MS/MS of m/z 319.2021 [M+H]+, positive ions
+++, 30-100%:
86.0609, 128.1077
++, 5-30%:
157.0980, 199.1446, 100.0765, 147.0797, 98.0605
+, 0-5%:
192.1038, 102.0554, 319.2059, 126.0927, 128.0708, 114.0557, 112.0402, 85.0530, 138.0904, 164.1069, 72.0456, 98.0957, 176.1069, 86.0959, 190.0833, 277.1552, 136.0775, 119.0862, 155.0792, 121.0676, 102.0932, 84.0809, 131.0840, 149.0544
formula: C18H26N2O3
smiles: Cc1ccc2c(c1)CN(C(=O)C1CN(C(C)C)CCO1)CCO2
instrument: Bruker timsTOF Pro 2
collision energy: 40 eV
ccs: 179.4
